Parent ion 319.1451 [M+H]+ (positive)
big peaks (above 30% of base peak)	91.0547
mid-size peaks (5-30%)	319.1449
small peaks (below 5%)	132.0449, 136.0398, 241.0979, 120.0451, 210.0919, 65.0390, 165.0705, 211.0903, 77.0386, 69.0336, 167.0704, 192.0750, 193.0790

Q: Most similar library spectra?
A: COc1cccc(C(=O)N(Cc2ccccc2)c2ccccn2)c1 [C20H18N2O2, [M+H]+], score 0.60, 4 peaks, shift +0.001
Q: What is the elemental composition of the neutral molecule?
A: C20H18N2O2
Q: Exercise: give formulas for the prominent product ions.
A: 241.0979 C14H13N2O2+; 136.0398 C7H6NO2+; 132.0449 C8H6NO+; 120.0451 C7H6NO+; 91.0547 C7H7+
Q: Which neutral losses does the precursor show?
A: C6H6 (benzene) to 241.0979
Q: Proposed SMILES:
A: O=C(Nc1ccccc1Cc1ccccc1)c1cc(C2CC2)on1
Q: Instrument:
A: Bruker timsTOF Pro 2
Q: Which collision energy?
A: 20/40/60 eV combined
Q: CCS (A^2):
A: 172.8
